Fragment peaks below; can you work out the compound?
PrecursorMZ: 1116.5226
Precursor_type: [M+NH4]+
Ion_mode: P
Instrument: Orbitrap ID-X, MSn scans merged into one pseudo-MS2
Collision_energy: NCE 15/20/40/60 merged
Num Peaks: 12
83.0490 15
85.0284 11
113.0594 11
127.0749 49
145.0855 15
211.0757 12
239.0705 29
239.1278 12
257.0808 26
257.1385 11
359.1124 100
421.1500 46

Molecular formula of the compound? C53H78O24. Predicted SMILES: OC(C(=O)C(OC)C1Cc2cc3cc(OC4CC(OC5CC(O)C(O)C(C)O5)C(OC)C(C)O4)c(C)c(O)c3c(O)c2C(=O)C1OC1CC(OC2CC(OC3CC(C)(O)C(O)C(C)O3)C(O)C(C)O2)C(O)C(C)O1)C(C)O.
